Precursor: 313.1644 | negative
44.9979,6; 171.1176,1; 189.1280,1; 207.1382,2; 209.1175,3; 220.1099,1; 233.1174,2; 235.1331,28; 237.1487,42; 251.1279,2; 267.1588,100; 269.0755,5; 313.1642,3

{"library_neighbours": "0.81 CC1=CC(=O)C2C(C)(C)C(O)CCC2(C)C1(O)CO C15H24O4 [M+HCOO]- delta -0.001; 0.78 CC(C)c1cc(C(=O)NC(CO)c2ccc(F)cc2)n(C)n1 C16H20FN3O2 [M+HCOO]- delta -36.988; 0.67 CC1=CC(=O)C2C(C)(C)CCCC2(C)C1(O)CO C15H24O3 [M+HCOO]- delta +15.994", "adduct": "[M+HCOO]-", "candidate_formulas": "C16H25FS (+0.4 ppm), C13H26F2OS (-3.9 ppm), C13H23F3O2 (+4.4 ppm), C15H24O4 (-4.7 ppm); 7 CHNOPSFCl formulas within 5 ppm", "formula": "C15H24O4", "precursor_ion": "C16H25O6-", "neutral_losses": "CH2O2 (formic acid from the adduct) to 267.1588", "smiles": "CC1=CC(=O)C2C(C)(C)CC(O)CC2(C)C1(O)CO", "name": "Ustusol b", "reported_from": "Aspergillus ustus, Aspergillus insuetus", "instrument": "Orbitrap ID-X", "collision_energy": "15% (normalized)"}
